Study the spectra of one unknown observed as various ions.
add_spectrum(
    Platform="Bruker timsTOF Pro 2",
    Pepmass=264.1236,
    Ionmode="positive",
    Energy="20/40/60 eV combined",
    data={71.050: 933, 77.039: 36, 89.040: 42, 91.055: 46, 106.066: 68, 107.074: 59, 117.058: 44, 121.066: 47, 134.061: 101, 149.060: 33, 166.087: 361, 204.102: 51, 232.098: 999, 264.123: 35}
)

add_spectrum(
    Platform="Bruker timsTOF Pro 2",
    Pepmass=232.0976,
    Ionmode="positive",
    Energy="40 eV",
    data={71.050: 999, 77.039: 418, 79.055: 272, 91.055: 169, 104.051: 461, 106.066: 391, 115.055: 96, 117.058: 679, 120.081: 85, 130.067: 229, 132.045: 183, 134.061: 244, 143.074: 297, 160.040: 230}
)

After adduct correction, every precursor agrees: 263.1163 from 264.1236 as [M+H]+; 263.1165 from 232.0976 as [M+H-CH3OH]+.
formula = C14H17NO4
fragments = from the [M+H]+ precursor, 232.098 C13H14NO3+; 166.087 C9H12NO2+; 134.061 C8H8NO+; 106.066 C7H8N+; 71.050 C4H7O+
name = methyl 4-methyl-3-(oxolane-2-amido)benzoate
smiles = COC(=O)c1ccc(C)c(NC(=O)C2CCCO2)c1
